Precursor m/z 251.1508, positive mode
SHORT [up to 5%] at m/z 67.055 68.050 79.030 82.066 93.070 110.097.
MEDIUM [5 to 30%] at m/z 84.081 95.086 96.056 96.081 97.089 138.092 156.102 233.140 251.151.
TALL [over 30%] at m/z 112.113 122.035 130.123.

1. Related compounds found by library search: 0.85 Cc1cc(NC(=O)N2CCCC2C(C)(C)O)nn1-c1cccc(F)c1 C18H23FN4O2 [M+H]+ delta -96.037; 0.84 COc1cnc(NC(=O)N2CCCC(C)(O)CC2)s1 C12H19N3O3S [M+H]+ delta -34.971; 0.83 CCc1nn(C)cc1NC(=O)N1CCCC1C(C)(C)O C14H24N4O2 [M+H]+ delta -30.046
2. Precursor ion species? [M+H]+
3. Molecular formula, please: C12H18N4O2
4. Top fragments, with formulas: 130.123 C7H16NO+; 122.035 C5H4N3O+; 112.113 C7H14N+; 97.089 C6H11N+; 96.081 C6H10N+
5. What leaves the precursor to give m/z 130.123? C5H3N3O
6. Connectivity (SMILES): CC(C)(O)C1CCCN1C(=O)Nc1cccnn1
7. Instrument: Bruker timsTOF Pro 2
8. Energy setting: stepped 20/40/60 eV
9. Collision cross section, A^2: 154.8
